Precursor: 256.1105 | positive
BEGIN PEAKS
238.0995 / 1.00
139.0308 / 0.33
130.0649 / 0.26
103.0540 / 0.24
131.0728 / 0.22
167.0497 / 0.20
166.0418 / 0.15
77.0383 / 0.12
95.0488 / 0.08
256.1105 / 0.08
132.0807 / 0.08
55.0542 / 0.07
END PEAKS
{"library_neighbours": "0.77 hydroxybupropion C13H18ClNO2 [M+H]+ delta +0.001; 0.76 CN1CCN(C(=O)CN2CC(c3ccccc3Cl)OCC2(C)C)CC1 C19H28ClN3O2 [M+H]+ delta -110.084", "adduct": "[M+H]+", "candidate_formulas": "C8H15F2N3O4 (+0.6 ppm), C9H19FNO4P (-1.4 ppm), C13H18ClNO2 (+2.4 ppm), C9H11F2N7 (-4.6 ppm); 8 CHNOPSFCl formulas within 5 ppm", "formula": "C13H18ClNO2", "neutral_losses": "H2O (water) to 238.0995", "class": "Organoheterocyclic compounds / Oxazinanes", "name": "Radafaxine", "smiles": "CC1NC(C)(C)COC1(O)c1cccc(Cl)c1", "instrument": "Orbitrap ID-X, MSn scans merged into one pseudo-MS2", "collision_energy": "stepped or merged NCE 15/20/40/60"}
